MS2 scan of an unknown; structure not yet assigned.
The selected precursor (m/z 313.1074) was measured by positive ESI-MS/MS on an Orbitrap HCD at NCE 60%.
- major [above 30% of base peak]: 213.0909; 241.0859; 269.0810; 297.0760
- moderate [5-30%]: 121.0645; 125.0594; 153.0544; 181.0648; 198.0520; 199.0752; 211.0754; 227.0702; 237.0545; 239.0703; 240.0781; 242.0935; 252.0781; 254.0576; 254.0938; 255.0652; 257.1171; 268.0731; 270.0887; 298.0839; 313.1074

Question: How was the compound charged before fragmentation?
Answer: [M+H]+
Question: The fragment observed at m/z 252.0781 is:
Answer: C16H12O3+
Question: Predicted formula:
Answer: C18H16O5
Question: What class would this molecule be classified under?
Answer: Phenylpropanoids and polyketides > Isoflavonoids
Question: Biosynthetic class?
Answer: Shikimates and Phenylpropanoids / Isoflavonoids / Isoflavones
Question: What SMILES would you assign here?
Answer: COc1ccc(-c2coc3cc(OC)c(OC)cc3c2=O)cc1
Question: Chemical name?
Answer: 4',6,7-Trimethoxyisoflavone
Question: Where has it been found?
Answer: Myroxylon peruiferum
